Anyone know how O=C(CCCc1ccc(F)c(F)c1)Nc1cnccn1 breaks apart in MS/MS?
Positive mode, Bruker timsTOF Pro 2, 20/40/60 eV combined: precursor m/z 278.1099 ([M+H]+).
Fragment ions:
mz_array = [69.045,79.029,96.056,127.036,165.051,278.110]
intensity_array = [8,7,100,18,2,40]
CCS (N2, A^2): 153.7
